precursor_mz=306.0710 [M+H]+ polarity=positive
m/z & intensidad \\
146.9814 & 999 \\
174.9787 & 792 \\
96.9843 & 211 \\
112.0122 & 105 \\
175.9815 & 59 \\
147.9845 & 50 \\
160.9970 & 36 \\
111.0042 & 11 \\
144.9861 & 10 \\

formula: C13H14ClF2NO3
fragments: 146.9814 C6H2ClF2+; 112.0122 C6H2F2+
smiles: O=C(c1cc(F)c(Cl)cc1F)N1CC(OC)CC1CO
instrument: Bruker timsTOF Pro 2
collision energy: 60 eV
ccs: 161.9
